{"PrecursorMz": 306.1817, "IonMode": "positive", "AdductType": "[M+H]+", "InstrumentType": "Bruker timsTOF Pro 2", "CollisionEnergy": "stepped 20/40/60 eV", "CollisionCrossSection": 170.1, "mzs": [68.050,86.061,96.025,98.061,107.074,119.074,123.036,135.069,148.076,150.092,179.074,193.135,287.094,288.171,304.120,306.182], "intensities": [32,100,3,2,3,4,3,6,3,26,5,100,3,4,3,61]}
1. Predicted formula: C16H23N3O3
2. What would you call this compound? 5-[4-(3-methoxyphenyl)piperazine-1-carbonyl]pyrrolidin-3-ol
3. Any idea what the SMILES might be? COc1cccc(N2CCN(C(=O)C3CC(O)CN3)CC2)c1
